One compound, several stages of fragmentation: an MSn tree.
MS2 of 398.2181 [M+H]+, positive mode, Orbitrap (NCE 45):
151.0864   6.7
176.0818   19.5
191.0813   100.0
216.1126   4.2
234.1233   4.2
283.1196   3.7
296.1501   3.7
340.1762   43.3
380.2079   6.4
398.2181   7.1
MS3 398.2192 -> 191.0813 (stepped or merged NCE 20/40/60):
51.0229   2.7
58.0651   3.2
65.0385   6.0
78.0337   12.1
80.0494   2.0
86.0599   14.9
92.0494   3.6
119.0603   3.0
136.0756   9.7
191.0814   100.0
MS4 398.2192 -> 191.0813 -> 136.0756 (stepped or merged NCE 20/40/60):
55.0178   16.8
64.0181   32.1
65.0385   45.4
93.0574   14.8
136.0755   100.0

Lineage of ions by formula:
C21H28N5O3+ -(C11H17N3O)-> C10H11N2O2+ -(C2HNO)-> C8H10NO+
Best-fit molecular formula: C21H27N5O3. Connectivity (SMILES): CC1CN(c2ccc(NC(=O)c3ccc(N4CCOCC4)nc3)cn2)CC(C)O1.
